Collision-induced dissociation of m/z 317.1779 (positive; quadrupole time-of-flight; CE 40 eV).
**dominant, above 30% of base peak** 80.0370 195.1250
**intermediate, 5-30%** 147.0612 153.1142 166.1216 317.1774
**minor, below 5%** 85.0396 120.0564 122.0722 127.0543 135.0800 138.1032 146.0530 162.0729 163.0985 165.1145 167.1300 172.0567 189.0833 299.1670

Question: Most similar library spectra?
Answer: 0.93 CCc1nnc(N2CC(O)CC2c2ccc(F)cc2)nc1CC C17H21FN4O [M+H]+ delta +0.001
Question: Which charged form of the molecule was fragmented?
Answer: [M+H]+
Question: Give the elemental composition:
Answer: C17H21FN4O
Question: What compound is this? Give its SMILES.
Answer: C1C(O)CN(c2nnc(CC)c(CC)n2)C1c1cccc(F)c1
